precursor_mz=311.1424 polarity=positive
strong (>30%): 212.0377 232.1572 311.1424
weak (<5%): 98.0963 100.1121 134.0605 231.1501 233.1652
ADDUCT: [M+H]+
CANDIDATE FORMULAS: C15H22N2O3S (0.0 ppm), C15H19F5O (-1.6 ppm), C16H15FN6 (+2.9 ppm); 16 CHNOPSFCl formulas within 5 ppm
FORMULA: C15H22N2O3S
FRAGMENTS: 232.1572 C14H20N2O+; 212.0377 C9H10NO3S+
RDBE: 6
SMILES: CC1CCN(C(=O)c2ccccc2N(C)S(C)(=O)=O)CC1
INSTRUMENT: Orbitrap ID-X
COLLISION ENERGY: NCE 15
